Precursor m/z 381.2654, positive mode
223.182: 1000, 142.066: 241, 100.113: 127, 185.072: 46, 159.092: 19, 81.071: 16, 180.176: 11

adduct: [M+H]+
formula: C23H32N4O
smiles: CC1CCN(C2CCC(NC(=O)NCc3cccc4cccnc34)CC2)CC1
name: 3-[4-(4-methylpiperidin-1-yl)cyclohexyl]-1-[(quinolin-8-yl)methyl]urea
instrument: Bruker timsTOF Pro 2
collision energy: 40 eV
ccs: 194.7
